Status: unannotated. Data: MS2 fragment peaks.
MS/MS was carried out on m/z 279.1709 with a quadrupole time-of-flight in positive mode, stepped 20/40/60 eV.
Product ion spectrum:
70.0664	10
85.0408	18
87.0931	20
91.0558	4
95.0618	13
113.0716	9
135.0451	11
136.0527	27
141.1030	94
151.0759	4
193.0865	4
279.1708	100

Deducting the [M+H]+ adduct from the precursor gives 279.1709 - 1.0073 = 278.1636 Da.
Accurate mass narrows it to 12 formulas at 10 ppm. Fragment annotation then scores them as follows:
C8H22N8OS -0.4 ppm, 98%
C15H22N2O3 +2.1 ppm, 100%
C8H19FN8O2 +7.6 ppm, 95%
Best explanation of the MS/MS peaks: C15H22N2O3 (+2.1 ppm, RDBE 6).
Key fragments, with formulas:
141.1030 C7H13N2O+, loss of C8H10O2
136.0527 C8H8O2+, loss of C7H15N2O
135.0451 C8H7O2+, loss of C7H16N2O
95.0618 C5H7N2+, loss of C10H16O3
87.0931 C4H11N2+, loss of C11H12O3
85.0408 C3H5N2O+, loss of C12H18O2
70.0664 C4H8N+, loss of C11H15NO3; pyrrolinium (proline/pyrrolidine immonium)
These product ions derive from C(COc1ccc(C)cc1OC)C(=O)N1CCC(N)C1, molecular formula C15H22N2O3.
